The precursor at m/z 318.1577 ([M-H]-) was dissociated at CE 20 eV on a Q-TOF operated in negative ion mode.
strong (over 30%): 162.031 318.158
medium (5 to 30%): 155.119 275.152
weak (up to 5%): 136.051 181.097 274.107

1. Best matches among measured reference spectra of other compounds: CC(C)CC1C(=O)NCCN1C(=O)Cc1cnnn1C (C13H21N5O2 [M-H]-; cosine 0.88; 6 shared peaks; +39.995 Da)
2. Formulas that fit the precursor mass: C15H21N5O3 (+1.7 ppm), C12H22FN5O4 (-1.9 ppm), C15H29NO2S2 (+3.1 ppm), C12H25N5O3S (-8.9 ppm), C10H19F2N9O (-9.7 ppm); 20 CHNOPSFCl formulas within 10 ppm
3. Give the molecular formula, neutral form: C15H21N5O3
4. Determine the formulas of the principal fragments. 275.152 C14H19N4O2-; 181.097 C9H13N2O2-; 162.031 C7H4N3O2-; 155.119 C8H15N2O-; 136.051 C6H6N3O-
5. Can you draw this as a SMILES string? CC(C)CC1C(=O)NCCN1C(=O)Nc1cccc(C(N)=O)n1
